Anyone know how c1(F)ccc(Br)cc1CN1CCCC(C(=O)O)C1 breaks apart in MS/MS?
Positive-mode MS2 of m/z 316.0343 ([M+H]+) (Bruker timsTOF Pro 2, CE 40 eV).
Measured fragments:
108.0381 = 5 | 186.9558 = 100 | 270.0293 = 5
CCS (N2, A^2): 162.7
